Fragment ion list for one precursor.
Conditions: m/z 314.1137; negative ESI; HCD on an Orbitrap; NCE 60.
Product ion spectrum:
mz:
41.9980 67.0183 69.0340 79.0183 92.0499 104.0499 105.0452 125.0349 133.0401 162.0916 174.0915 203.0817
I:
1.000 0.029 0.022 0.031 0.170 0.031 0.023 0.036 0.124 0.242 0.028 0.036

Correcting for [M-H]-, the parent compound comes out at 314.1137 + 1.0073 = 315.1210 Da.
20 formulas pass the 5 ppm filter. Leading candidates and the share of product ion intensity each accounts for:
C11H18ClN7O2 -0.2 ppm, 100%
C10H18N7O3P +0.3 ppm, 100%
C9H14FN9O3 +1.9 ppm, 100%
C16H17N3O4 -2.9 ppm, 100%
C14H16F3N3O2 +4.8 ppm, 100%
Rather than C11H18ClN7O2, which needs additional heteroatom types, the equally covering C16H17N3O4 is selected (-2.9 ppm, RDBE 10).
Observed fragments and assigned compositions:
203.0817 C11H11N2O2-, loss of C5H5NO2
162.0916 C10H12NO-, loss of C6H4N2O3
133.0401 C7H5N2O-, loss of C9H11NO3
125.0349 C5H5N2O2-, loss of C11H11NO2
104.0499 C7H6N-, loss of C9H10N2O4
92.0499 C6H6N-, loss of C10H10N2O4
41.9980 CNO-, loss of C15H16N2O3; cyanate
Each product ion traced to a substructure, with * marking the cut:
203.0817 *NC(=O)c1ccc(NC(=O)CCC)cc1
162.0916 *c1ccc(NC(=O)CCC)cc1
125.0349 *NNC(=O)c1ccco1
92.0499 *Nc1ccc(*)cc1
Verdict: N-(4-{[2-(2-furoyl)hydrazino]carbonyl}phenyl)butanamide, formula C16H17N3O4, SMILES o1cccc1C(=O)NNC(=O)c1ccc(NC(=O)CCC)cc1.
Some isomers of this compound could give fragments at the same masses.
